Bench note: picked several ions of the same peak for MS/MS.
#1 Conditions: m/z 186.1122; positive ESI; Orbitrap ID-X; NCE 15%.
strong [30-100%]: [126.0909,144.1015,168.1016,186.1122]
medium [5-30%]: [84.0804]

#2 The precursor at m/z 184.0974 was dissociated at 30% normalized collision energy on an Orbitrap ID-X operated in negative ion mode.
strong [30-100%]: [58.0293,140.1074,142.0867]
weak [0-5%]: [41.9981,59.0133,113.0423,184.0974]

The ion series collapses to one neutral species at 185.1049 from 186.1122 as [M+H]+; 185.1047 from 184.0974 as [M-H]-.
What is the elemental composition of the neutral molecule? C9H15NO3. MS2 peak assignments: from the [M+H]+ precursor, 168.1016 C9H14NO2+; 144.1015 C7H14NO2+; 126.0909 C7H12NO+; 84.0804 C5H10N+. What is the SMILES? CC(=O)N1CCCCC1CC(=O)O. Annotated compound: 1-Acetyl-2-piperidineacetic Acid.
